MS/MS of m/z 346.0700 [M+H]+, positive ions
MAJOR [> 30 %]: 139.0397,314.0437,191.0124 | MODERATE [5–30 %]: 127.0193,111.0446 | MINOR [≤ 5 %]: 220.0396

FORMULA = C15H11F4NO4
FRAGMENTS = 314.0437 C14H8F4NO3+
GROUPS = ester; amide; methoxy; benzene ring; furan; trifluoromethyl; aryl fluoride
SMILES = COC(=O)c1ccc(CNC(=O)c2ccc(F)cc2C(F)(F)F)o1
INSTRUMENT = Bruker timsTOF Pro 2
COLLISION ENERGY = 20 eV
CCS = 172.5
